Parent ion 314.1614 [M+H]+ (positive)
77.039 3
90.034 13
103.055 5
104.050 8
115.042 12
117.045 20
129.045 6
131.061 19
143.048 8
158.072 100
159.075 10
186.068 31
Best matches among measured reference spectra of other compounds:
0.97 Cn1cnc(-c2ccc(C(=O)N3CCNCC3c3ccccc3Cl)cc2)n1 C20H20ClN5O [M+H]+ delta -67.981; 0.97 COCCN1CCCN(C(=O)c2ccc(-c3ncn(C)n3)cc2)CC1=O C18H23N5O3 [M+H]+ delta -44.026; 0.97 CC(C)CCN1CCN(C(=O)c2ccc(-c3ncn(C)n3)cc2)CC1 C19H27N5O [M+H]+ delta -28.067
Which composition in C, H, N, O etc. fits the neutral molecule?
C16H19N5O2
Give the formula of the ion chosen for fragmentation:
C16H20N5O2+
Groups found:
amide; lactam; benzene ring; piperazine
Report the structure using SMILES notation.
Cn1cnc(-c2ccc(C(=O)N3CCNC(=O)C3(C)C)cc2)n1
MS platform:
Bruker timsTOF Pro 2
Energy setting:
60 eV
Collision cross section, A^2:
177.3
